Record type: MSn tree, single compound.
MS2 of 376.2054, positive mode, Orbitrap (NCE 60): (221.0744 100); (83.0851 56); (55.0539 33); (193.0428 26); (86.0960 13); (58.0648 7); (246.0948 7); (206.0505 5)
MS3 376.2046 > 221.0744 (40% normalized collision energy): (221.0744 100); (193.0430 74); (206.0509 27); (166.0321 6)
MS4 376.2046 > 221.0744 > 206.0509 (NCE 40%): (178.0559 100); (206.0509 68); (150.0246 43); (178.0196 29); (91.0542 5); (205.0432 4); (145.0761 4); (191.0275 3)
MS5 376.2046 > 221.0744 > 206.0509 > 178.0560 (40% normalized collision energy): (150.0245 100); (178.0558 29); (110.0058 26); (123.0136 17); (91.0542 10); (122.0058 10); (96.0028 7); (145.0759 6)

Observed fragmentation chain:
C20H30N3O2S+ -(C9H17NO)-> C11H13N2OS+ -(CH3)-> C10H10N2OS+ -(CO)-> C9H10N2S+
{"adduct": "[M+H]+", "formula": "C20H29N3O2S", "smiles": "COc1ccc2sc(N(CCCN(C)C)C(=O)C3CCCCC3)nc2c1"}
